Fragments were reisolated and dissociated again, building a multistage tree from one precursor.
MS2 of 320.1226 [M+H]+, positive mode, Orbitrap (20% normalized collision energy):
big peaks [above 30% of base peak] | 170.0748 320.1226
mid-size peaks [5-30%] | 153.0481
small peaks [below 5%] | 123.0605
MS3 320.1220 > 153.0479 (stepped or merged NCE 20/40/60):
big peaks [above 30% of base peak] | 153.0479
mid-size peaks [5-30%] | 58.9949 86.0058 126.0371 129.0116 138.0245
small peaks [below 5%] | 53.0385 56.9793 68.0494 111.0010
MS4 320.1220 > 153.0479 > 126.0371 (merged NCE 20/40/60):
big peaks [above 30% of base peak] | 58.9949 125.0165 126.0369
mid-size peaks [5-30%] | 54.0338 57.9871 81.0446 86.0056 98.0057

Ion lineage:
C16H19FN3OS+ -(C9H10FNO)-> C7H9N2S+ -(CHN)-> C6H8NS+
Question: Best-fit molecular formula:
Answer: C16H18FN3OS
Question: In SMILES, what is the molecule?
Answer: O=C(CCc1ccccc1F)NC1CCN(c2nccs2)C1
